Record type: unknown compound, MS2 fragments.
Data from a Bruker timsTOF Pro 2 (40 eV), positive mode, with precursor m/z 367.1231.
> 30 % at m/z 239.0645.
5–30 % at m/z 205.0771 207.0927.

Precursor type [M+H]+; M(neutral) = 367.1231 - 1.0073 = 366.1158 Da.
Accurate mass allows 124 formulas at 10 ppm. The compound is C19H18N4O2S (+2.1 ppm, 13 rings plus double bonds).
Fragment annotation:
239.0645 C14H11N2S+, loss of C5H8N2O2
207.0927 C14H11N2+, loss of C5H8N2O2S
205.0771 C14H9N2+, loss of C5H10N2O2S
Pieces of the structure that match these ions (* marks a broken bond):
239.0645 *Sc1nnc(-c2ccccc2)c2ccccc12
207.0927 *c1nnc(-c2ccccc2)c2ccccc12
205.0771 *c1nnc(-c2ccccc2)c2ccccc12
Taken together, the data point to 3-methyl-1-{3-[(4-phenylphthalazin-1-yl)sulfanyl]propanoyl}urea (C19H18N4O2S; CNC(=O)NC(=O)CCSc1nnc(-c2ccccc2)c2ccccc12).
